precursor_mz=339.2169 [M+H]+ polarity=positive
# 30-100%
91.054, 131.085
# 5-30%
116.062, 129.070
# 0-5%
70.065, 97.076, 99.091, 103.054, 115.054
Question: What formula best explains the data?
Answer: C20H26N4O
Question: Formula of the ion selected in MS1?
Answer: C20H27N4O+
Question: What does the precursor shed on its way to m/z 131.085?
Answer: C10H16N4O
Question: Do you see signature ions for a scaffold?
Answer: 91.054 = benzyl/tropylium
Question: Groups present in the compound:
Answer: tertiary amine; benzene ring; piperazine
Question: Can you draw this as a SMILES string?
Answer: CC(=Cc1ccccc1)CN1CCN(C)C(c2nc(C3CC3)no2)C1
Question: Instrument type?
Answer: Orbitrap ID-X
Question: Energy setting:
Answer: 60% (normalized)
